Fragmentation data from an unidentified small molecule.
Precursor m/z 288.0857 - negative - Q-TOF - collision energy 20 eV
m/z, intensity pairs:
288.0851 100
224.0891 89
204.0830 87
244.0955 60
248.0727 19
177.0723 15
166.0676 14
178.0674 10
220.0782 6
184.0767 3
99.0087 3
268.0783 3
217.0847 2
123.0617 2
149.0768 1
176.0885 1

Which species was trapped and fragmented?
[M-H]-
Neutral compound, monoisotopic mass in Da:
289.0926
Precursor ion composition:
C13H13F3NO3-
What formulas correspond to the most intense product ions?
244.0955 C12H13F3NO-; 224.0891 C12H12F2NO-; 204.0830 C12H11FNO-
Label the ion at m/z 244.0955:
C12H13F3NO-
Which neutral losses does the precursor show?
CO2 (carbon dioxide) to 244.0955
Which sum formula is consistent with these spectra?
C13H14F3NO3
Degree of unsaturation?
6
Functional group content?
carboxylic acid; amide; benzene ring; aryl fluoride
Structure, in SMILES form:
OC(=O)C(CC(F)F)NC(=O)c1cc(C)c(F)c(C)c1
